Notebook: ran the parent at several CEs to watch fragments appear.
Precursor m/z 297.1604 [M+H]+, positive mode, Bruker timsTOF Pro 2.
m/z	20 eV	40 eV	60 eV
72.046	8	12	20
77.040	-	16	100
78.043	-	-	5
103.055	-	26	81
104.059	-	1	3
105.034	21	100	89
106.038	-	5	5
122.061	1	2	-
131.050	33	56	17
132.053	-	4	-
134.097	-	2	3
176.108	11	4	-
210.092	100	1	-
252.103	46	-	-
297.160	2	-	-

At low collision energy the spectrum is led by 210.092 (C14H12NO+); at high energy, 77.040 (C6H5+) takes over.
Question: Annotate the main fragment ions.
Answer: 252.103 C16H14NO2+; 210.092 C14H12NO+; 176.108 C11H14NO+; 131.050 C9H7O+; 105.034 C7H5O+; 103.055 C8H7+; 77.040 C6H5+; 72.046 C3H6NO+
Question: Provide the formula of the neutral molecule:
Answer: C18H20N2O2
Question: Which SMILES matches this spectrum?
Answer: CN(C)C(=O)CC(NC(=O)c1ccccc1)c1ccccc1
